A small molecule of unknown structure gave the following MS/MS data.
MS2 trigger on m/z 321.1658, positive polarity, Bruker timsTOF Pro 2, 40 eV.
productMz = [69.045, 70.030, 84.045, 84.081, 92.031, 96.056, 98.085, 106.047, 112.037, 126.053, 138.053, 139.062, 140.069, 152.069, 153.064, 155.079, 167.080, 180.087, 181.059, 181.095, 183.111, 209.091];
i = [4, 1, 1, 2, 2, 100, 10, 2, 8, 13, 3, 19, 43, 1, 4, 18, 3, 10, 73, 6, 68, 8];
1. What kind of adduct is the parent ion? [M+H]+
2. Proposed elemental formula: C12H19F3N6O
3. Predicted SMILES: Cn1cnc(CNC(=O)N2CCCN(CC(F)(F)F)CC2)n1
